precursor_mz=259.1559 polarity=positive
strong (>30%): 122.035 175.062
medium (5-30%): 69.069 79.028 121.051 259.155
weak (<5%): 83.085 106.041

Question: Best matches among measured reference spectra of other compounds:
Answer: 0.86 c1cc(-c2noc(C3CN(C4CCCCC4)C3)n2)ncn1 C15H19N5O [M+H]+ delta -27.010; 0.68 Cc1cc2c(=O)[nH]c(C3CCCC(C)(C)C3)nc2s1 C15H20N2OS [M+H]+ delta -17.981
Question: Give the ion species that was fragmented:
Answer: [M+H]+
Question: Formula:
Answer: C14H18N4O
Question: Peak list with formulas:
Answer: 175.062 C8H7N4O+; 121.051 C5H5N4+; 79.028 C4H3N2+; 69.069 C5H9+
Question: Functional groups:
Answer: pyrimidine
Question: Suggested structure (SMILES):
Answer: C1(C(C)(C)C)CC(c2nc(-c3ccncn3)no2)C1
Question: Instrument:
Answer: Bruker timsTOF Pro 2
Question: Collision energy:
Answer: 40 eV
Question: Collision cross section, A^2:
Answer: 168.3
